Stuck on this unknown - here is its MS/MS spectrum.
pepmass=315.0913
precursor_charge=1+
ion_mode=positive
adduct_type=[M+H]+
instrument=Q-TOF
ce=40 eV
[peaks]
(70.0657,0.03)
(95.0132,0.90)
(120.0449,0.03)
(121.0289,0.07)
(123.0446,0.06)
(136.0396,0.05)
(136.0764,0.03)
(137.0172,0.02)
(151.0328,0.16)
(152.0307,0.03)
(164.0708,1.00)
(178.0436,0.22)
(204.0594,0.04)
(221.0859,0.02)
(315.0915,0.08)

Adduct [M+H]+ -> M = 315.0913 - 1.0073 = 314.0840 Da
Entry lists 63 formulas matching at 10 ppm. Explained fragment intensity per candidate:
C15H14N4O2S +0.9 ppm, 100%
C10H15ClN8S +3.6 ppm, 100%
C12H12F2N4O4 +4.3 ppm, 100%
C12H13ClF2N6 -5.7 ppm, 100%
Tie-break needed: C15H14N4O2S = C10H15ClN8S on fragment coverage. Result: C15H14N4O2S (+0.9 ppm, RDBE 11).
Explained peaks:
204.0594 C10H10N3S+, loss of C5H5NO2
178.0436 C8H8N3S+, loss of C7H7NO2
164.0708 C9H10NO2+, loss of C6H5N3S
136.0396 C7H6NO2+, loss of C8H9N3S
123.0446 C7H7O2+, loss of C8H8N4S
121.0289 C7H5O2+, loss of C8H10N4S
95.0132 C5H3O2+, loss of C10H12N4S
Product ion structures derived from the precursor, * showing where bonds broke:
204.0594 *CCN(CC*)c1ncnc2ccsc12
164.0708 *CCN(CC*)C(=O)c1ccoc1
95.0132 *C(=O)c1ccoc1
Structure: C1CN(C(=O)c2ccoc2)CCN1c1ncnc2ccsc12 (C15H14N4O2S).
